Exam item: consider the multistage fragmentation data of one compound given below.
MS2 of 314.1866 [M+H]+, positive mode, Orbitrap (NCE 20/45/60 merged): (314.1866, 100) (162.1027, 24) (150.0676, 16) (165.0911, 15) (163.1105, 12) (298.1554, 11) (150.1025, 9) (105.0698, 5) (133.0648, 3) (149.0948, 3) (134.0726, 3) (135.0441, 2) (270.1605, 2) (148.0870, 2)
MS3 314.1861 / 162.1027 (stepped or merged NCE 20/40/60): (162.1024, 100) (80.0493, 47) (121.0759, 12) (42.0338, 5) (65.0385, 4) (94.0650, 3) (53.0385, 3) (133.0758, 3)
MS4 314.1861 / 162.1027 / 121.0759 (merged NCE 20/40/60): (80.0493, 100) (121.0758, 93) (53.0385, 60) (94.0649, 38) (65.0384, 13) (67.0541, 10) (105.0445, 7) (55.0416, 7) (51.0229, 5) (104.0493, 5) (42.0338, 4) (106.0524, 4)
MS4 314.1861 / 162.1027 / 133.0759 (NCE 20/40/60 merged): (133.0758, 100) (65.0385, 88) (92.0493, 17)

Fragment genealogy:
C18H24N3O2+, minus C9H12O2 gives C9H12N3+, minus C2H3N gives C7H9N2+
C18H24N3O2+, minus C9H12O2 gives C9H12N3+, minus CH3N gives C8H9N2+
Q: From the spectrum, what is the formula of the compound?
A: C18H23N3O2
Q: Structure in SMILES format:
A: COc1ccc(CCNc2nc(C)nc3c2CCC3)cc1OC
